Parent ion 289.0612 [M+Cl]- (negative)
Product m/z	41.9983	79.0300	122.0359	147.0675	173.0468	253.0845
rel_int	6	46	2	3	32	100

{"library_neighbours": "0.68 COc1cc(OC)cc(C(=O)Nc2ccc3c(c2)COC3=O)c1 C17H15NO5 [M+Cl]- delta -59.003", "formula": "C12H10N6O", "fragments": "253.0845 C12H9N6O-; 173.0468 C8H5N4O-; 147.0675 C7H7N4-; 79.0300 C4H3N2-; 41.9983 CNO-", "smiles": "Cc1nc2ccc(NC(=O)c3cncnc3)cn2n1", "instrument": "Orbitrap ID-X, MSn scans merged into one pseudo-MS2", "collision_energy": "merged NCE 15/20/40/60"}
